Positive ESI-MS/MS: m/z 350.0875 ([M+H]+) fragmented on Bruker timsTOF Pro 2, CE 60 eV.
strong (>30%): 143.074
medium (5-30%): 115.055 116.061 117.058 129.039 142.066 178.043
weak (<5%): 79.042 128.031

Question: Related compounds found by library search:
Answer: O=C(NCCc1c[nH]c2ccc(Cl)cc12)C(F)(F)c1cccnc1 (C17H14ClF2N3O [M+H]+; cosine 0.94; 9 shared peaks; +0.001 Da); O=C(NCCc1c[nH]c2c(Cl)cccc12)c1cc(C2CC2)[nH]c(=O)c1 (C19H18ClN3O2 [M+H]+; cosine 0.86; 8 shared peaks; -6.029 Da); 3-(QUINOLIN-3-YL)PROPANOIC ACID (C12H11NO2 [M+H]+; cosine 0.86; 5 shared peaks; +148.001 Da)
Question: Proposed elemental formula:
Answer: C17H14ClF2N3O
Question: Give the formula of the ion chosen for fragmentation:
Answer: C17H15ClF2N3O+
Question: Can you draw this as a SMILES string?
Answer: O=C(NCCc1c[nH]c2c(Cl)cccc12)C(F)(F)c1cccnc1
Question: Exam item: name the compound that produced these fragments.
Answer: N-[2-(7-chloro-1H-indol-3-yl)ethyl]-2,2-difluoro-2-(pyridin-3-yl)acetamide
